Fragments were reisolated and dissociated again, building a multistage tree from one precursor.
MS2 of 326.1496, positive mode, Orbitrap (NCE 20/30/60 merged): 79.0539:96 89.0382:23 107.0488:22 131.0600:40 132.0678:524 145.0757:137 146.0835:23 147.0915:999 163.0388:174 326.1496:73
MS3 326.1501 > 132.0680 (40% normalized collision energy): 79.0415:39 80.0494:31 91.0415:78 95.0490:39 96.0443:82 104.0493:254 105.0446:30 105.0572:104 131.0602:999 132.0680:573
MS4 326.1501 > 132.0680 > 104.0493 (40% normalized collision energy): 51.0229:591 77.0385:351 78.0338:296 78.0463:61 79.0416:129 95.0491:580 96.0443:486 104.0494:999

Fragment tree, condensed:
C18H20N3O3+ -(C10H12NO3)-> C8H8N2+ -(CH2N)-> C7H6N+
Q: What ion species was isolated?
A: [M+H]+
Q: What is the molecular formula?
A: C18H19N3O3
Q: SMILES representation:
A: Cc1ccnc(C(NC(=O)c2ccc(CC(=O)O)cc2)C2CC2)n1
